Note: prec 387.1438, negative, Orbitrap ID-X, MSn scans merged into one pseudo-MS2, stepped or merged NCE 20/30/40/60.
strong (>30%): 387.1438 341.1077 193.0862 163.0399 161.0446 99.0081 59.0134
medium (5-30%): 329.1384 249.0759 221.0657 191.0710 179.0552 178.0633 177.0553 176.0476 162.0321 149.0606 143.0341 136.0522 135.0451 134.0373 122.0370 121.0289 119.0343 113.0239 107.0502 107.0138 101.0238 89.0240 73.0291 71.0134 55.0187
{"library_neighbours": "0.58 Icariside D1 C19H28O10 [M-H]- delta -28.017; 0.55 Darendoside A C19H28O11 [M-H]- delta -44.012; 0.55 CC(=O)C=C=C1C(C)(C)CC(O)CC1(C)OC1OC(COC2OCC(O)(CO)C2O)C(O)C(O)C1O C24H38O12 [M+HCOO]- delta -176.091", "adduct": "[M-H]-", "formula": "C21H24O7", "class": "Lignans, neolignans and related compounds / Furanoid lignans", "np_class": "Shikimates and Phenylpropanoids > Lignans > Dibenzylbutyrolactone lignans", "smiles": "COc1ccc(CC2COC(=O)C2(O)Cc2ccc(O)c(OC)c2)cc1OC", "name": "Trachelogenin", "reported_from": "Ipomoea cairica, Trachelospermum axillare and others"}
